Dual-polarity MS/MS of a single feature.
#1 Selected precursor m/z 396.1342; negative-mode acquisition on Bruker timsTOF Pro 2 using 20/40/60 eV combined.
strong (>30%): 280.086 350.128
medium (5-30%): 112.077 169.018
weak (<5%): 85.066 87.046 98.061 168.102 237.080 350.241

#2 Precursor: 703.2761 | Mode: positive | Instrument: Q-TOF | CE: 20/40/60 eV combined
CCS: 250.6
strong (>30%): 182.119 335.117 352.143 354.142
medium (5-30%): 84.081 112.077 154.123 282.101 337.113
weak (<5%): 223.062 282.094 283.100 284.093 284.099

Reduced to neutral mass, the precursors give 351.1360 from 396.1342 as [M+HCOO]-, 351.1344 from 703.2761 as [2M+H]+.
Question: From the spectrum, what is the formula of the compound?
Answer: C17H22ClN3O3
Question: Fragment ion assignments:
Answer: from the [M+HCOO]- precursor, 350.128 C17H21ClN3O3-, 280.086 C13H15ClN3O2-, 169.018 C7H6ClN2O-, 112.077 C6H10NO-
Question: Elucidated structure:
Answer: CC(C)C(=O)N1CCCC(C(=O)Nc2ccc(Cl)c(C(N)=O)c2)C1
